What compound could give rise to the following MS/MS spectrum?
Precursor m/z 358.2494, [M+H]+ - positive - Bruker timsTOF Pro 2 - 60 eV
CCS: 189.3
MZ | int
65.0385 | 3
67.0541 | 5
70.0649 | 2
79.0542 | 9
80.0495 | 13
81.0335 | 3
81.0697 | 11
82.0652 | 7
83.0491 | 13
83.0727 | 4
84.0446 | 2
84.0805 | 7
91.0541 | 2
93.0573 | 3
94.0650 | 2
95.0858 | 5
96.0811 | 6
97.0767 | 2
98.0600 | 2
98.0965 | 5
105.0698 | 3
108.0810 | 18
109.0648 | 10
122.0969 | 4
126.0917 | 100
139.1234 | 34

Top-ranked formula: C21H31N3O2. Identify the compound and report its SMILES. C1C(Cc2nc(C3CCCCCC3)no2)CCCN1C(=O)CCCC#C. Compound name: 1-{3-[(3-cycloheptyl-1,2,4-oxadiazol-5-yl)methyl]piperidin-1-yl}hex-5-yn-1-one.
